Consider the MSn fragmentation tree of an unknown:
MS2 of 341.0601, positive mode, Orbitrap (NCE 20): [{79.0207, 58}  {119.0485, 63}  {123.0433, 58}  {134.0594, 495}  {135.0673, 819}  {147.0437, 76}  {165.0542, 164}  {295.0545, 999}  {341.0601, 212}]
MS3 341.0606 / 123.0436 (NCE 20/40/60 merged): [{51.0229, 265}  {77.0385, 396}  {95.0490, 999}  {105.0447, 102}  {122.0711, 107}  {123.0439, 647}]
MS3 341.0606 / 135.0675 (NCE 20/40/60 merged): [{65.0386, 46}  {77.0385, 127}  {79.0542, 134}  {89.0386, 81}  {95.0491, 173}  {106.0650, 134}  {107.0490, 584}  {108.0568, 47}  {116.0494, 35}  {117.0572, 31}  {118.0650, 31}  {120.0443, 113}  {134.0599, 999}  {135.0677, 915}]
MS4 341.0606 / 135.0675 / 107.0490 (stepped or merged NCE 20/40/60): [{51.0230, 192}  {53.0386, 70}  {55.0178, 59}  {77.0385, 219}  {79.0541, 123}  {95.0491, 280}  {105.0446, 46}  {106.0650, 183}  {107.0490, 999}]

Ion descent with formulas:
C14H14FN2O5S+, minus C6H5FNO4S gives C8H9NO+, minus CH2N gives C7H7O+
Adduct: [M+H]+
Formula: C14H13FN2O5S
Smiles: C(Cc1ccc(O)cc1)(NS(=O)(=O)c1cncc(F)c1)C(=O)O
